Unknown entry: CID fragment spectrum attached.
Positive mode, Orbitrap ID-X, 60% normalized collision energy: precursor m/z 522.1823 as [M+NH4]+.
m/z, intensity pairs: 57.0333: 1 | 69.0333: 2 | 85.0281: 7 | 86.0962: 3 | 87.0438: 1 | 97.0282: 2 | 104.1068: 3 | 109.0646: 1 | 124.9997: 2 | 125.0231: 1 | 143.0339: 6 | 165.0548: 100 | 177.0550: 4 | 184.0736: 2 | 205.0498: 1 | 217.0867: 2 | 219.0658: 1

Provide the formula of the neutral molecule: C21H28O14. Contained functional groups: carboxylic acid, alcohol, benzene ring. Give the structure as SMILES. C1(O)C2Oc3cc(c(C(=O)O)c(C)c3C)OC3OC(C(O)C(O)C3O)C(O)C(O)C(O2)C(O)C1O.
